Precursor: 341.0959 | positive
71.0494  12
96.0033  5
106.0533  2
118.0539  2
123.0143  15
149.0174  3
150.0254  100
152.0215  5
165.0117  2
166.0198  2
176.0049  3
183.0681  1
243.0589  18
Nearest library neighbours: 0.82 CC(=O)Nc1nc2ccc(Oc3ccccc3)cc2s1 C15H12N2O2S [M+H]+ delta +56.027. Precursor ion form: [M+H]+. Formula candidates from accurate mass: C18H13F5O (-0.1 ppm), C9H18FN6O3PS (+1.0 ppm), C18H16N2O3S (+1.4 ppm), C11H16F3N4O3P (-7.6 ppm), C8H17ClF4N6S (+7.7 ppm); 96 CHNOPSFCl formulas within 10 ppm. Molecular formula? C18H16N2O3S. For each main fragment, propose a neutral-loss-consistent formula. 243.0589 C13H11N2OS+, 150.0254 C7H6N2S+, 123.0143 C6H5NS+. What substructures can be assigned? amide, benzene ring, thiazole. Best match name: N-(6-phenoxy-1,3-benzothiazol-2-yl)oxolane-2-carboxamide. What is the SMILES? O=C(Nc1nc2ccc(Oc3ccccc3)cc2s1)C1CCCO1. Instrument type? Bruker timsTOF Pro 2. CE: 60 eV. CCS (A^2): 185.3.
